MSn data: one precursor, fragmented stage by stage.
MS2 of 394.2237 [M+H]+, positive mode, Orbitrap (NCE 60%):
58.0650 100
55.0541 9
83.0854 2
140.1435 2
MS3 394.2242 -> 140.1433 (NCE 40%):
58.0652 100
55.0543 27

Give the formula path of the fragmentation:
C22H28N5O2+ -(C13H10N4O2)-> C9H18N+
Formula	C22H27N5O2
Name	Branaplam
Smiles	CC1(C)CC(Oc2ccc(-c3ccc(-c4cn[nH]c4)cc3O)nn2)CC(C)(C)N1
